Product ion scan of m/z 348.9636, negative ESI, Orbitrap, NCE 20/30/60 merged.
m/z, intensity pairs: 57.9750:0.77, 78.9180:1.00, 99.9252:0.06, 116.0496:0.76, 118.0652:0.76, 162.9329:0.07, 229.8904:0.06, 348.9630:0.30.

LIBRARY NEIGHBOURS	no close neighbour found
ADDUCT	[M-H]-
FORMULA	C14H11BrN2O2S
RDBE	10
SMILES	O=C(NC(=S)N1CCc2ccccc21)c1ccc(Br)o1
